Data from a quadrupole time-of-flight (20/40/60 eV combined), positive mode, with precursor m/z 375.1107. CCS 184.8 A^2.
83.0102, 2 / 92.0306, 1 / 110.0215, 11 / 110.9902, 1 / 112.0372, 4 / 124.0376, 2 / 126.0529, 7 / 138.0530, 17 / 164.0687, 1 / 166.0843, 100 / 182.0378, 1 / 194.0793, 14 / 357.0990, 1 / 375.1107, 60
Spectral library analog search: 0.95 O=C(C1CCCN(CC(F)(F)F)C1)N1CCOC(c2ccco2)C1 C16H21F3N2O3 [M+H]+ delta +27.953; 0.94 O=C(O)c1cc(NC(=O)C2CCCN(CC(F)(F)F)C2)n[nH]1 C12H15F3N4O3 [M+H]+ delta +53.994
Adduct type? [M+H]+
Formulas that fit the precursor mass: C15H17F3N4O2S (+2.7 ppm), C21H15FN4S (+8.8 ppm), C13H11FN10O3 (+9.3 ppm), C17H20F2O5S (+9.3 ppm), C11H20F2N4O6S (-10.0 ppm); 141 CHNOPSFCl formulas within 10 ppm
Which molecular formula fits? C15H17F3N4O2S
Moieties: amide, tertiary amine, piperidine, thiophene, trifluoromethyl
Report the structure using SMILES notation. O=C(NCc1noc(-c2cccs2)n1)C1CCCN(CC(F)(F)F)C1
